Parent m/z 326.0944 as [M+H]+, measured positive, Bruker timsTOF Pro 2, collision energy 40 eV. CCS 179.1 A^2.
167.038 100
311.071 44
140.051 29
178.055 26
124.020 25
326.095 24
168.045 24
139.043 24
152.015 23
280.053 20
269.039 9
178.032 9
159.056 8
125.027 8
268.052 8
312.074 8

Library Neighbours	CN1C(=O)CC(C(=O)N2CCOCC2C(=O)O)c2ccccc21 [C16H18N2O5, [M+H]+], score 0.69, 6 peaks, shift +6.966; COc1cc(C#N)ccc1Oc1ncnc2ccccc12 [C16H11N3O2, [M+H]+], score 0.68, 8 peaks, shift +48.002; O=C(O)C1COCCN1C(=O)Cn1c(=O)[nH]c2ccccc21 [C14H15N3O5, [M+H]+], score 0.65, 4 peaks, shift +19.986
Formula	C17H12FN3O3
Fragments	311.071 C16H10FN3O3+, 280.053 C15H7FN3O2+, 268.052 C14H7FN3O2+, 178.055 C9H7FN2O+, 178.032 C9H5FNO2+
Smiles	COc1cc2c(Oc3ccc(C#N)cc3OC)ncnc2cc1F
